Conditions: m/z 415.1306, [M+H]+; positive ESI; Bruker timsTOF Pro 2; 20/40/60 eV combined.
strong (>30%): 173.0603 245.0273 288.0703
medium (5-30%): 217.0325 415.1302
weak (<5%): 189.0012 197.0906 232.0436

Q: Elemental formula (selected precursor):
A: C19H22F3N2O3S+
Q: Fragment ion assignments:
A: 288.0703 C15H14NO3S+; 245.0273 C13H9O3S+
Q: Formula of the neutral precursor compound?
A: C19H21F3N2O3S
Q: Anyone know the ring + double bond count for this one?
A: 9
Q: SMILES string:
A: CCN(CCNC(=O)c1ccc(-c2ccc3c(c2)OCCO3)s1)CC(F)(F)F
